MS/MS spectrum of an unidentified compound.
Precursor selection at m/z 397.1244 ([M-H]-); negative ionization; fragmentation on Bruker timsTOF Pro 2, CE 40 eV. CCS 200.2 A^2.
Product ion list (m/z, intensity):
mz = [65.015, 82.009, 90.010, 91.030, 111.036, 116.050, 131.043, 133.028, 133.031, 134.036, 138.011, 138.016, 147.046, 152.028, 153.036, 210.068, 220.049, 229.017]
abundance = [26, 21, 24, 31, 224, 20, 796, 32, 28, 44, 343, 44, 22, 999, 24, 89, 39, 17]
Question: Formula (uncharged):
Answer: C18H21ClF2N4O2
Question: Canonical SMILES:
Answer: Cn1ncc(C(=O)NCC(c2ccccc2Cl)N2CCOCC2)c1C(F)F
Question: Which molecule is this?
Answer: N-[2-(2-chlorophenyl)-2-(morpholin-4-yl)ethyl]-5-(difluoromethyl)-1-methyl-1H-pyrazole-4-carboxamide
